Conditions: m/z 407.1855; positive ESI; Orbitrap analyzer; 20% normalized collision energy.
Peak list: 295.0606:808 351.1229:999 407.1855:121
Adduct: [M+H]+
Candidate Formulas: C25H26O5 (+0.5 ppm), C23H28F2O2S (+1.0 ppm), C18H26N6O3S (-1.2 ppm), C17H30N2O7S (+2.1 ppm), C20H27ClF4N2 (-4.1 ppm); 67 CHNOPSFCl formulas within 5 ppm
Formula: C25H26O5
Class: Isoflavans
Np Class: Shikimates and Phenylpropanoids > Isoflavonoids
Smiles: CC(C)=CCc1c(O)c(CC=C(C)C)c2occ(-c3ccc(O)cc3)c(=O)c2c1O
Name: 6,8-diprenylgenistein
